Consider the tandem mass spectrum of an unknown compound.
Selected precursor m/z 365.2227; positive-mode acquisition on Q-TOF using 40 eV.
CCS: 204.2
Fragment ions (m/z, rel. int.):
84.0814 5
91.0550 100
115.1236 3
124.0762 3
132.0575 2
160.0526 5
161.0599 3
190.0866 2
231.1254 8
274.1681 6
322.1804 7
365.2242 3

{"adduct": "[M+H]+", "formula": "C23H28N2O2", "smiles": "C(Oc1ccc(C2CC2C(=O)N(C)CC2CN(C)C2)cc1)c1ccccc1"}
